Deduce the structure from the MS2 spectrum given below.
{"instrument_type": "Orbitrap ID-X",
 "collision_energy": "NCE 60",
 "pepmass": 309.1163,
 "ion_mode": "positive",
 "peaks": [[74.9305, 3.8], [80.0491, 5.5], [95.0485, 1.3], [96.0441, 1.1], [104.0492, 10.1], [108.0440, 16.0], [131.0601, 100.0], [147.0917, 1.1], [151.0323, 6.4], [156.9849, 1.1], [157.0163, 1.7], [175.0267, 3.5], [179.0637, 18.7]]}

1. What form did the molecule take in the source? [M+H]+
2. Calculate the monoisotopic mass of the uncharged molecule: 308.1096
3. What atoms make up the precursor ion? C17H17N4S+
4. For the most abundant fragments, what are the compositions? 179.0637 C9H11N2S+; 151.0323 C7H7N2S+; 131.0601 C8H7N2+
5. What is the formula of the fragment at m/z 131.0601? C8H7N2+
6. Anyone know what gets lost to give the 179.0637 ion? C8H6N2
7. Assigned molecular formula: C17H16N4S
8. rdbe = 12
9. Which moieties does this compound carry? thioether, benzene ring, imidazole
10. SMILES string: CCn1c(SCc2nc3ccccc3[nH]2)nc2ccccc21
